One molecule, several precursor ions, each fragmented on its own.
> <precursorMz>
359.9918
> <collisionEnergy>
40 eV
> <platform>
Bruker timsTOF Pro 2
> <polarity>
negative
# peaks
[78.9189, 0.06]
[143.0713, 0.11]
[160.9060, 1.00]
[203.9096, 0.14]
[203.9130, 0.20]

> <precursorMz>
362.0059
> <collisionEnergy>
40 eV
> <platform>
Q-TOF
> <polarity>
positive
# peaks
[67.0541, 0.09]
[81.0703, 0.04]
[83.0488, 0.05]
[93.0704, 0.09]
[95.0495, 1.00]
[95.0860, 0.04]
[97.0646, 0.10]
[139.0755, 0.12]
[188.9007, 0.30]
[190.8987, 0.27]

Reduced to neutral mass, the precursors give 360.9991 from 359.9918 as [M-H]-, 360.9986 from 362.0059 as [M+H]+.
Formula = C13H16BrNO4S
Fragments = from the [M+H]+ precursor, 188.9007 C5H2BrOS+, 139.0755 C8H11O2+, 97.0646 C6H9O+, 95.0495 C6H7O+, 93.0704 C7H9+
Smiles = Brc1csc(C(=O)NCC(C(=O)O)C2CCOCC2)c1
